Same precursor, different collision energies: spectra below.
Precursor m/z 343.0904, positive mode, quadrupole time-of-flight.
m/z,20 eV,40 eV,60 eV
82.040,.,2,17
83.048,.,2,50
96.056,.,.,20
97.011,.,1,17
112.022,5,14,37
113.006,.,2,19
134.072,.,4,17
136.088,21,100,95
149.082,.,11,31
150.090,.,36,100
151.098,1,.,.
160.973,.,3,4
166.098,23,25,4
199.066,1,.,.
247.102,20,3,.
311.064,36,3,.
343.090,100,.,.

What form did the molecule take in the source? [M+H]+
Identify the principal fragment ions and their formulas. 311.064 C12H15N4O2S2+; 166.098 C8H12N3O+; 149.082 C7H9N4+; 136.088 C7H10N3+; 134.072 C7H8N3+; 97.011 C5H5S+; 96.056 C4H6N3+; 82.040 C3H4N3+
What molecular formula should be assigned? C13H18N4O3S2
Structure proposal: COCc1nc2n(n1)CCCC2NS(=O)(=O)c1ccc(C)s1
